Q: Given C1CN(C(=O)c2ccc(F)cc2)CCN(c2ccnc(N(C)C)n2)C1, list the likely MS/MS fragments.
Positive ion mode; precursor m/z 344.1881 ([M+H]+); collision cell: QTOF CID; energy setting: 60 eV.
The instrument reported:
mz 74.016 abund 49
mz 75.024 abund 66
mz 95.030 abund 674 [C6H4F+]
mz 108.056 abund 21
mz 122.072 abund 69
mz 123.025 abund 1000 [C7H4FO+]
mz 151.098 abund 44 [C7H11N4+]
